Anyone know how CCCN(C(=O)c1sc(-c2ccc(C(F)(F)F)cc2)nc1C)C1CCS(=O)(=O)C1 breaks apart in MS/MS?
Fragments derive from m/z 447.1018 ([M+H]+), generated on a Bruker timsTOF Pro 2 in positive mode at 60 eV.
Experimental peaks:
[311.045,3], [286.050,17], [283.051,5], [272.016,5], [270.020,67] [C12H7F3NOS+], [257.048,10], [244.040,55], [242.025,100], [200.999,23], [190.995,5], [188.999,64], [172.037,40], [162.022,7] [C5H8NO3S+], [119.016,8] [C4H7O2S+], [73.011,6] [C3H5S+], [70.995,45] [C3H3S+]
